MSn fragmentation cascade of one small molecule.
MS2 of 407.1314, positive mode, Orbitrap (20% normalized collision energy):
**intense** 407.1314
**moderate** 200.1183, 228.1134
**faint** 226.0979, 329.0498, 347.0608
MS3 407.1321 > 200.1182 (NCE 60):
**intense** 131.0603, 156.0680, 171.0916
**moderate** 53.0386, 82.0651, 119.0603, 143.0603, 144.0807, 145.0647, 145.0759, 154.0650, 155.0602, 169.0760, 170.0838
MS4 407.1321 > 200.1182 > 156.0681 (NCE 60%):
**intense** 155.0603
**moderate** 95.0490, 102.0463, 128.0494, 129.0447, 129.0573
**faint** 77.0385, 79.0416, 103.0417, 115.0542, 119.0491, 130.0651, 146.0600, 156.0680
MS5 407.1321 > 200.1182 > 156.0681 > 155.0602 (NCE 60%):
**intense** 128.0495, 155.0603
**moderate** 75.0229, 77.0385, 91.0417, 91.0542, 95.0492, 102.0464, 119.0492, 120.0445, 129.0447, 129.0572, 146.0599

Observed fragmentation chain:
C22H17F2N4O2+ -(C10H3F2NO2)-> C12H14N3+ -(C2H6N)-> C10H8N2+ -(H)-> C10H7N2+
- What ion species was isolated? [M+H]+
- Formula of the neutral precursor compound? C22H16F2N4O2
- In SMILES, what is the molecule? C#Cc1cc(F)c(NC(=O)C(=O)N2CC=C(c3c[nH]c4ncccc34)CC2)c(F)c1
